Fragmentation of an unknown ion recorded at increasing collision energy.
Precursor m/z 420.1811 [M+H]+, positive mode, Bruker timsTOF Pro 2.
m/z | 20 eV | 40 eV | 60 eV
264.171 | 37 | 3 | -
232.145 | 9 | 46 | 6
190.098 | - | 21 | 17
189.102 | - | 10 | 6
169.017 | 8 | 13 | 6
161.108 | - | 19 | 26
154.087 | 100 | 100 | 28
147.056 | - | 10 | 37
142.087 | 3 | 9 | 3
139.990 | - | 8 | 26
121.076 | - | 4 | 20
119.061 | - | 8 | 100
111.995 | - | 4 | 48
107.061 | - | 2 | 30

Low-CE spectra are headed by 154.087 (C8H12NO2+); high-CE spectra are headed by 119.061 (C7H7N2+).
Q: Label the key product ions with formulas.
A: 264.171 C14H22N3O2+, 232.145 C13H18N3O+, 169.017 C7H6ClN2O+, 161.108 C10H13N2+, 154.087 C8H12NO2+, 147.056 C8H7N2O+, 139.990 C6H3ClNO+, 121.076 C7H9N2+
Q: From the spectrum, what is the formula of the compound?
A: C20H26ClN5O3
Q: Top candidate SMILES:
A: COCCN1C(=O)CC(CNC(=O)c2cc(Cl)ccn2)C1c1cnn(C(C)C)c1
